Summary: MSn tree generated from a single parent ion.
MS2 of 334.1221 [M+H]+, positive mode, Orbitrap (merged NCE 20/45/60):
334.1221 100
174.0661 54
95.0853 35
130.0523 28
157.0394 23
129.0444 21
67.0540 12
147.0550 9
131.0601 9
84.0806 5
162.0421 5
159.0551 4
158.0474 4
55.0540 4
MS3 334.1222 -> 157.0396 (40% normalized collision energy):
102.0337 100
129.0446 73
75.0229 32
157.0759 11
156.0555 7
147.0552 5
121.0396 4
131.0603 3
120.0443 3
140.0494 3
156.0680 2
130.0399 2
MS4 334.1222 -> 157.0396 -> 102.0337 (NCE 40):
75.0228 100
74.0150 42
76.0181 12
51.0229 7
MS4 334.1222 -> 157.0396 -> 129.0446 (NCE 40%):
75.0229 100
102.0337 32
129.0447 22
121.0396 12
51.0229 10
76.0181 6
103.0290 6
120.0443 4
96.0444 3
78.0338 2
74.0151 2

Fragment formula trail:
C16H20N3O3S+ -(C7H15NO2S)-> C9H5N2O+ -(C2HNO)-> C7H4N+
C16H20N3O3S+ -(C7H15NO2S)-> C9H5N2O+ -(CO)-> C8H5N2+
{"formula": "C16H19N3O3S", "smiles": "C1CC(NC(=O)c2ccnc3ccncc23)CC(C)(C)S1(=O)=O"}
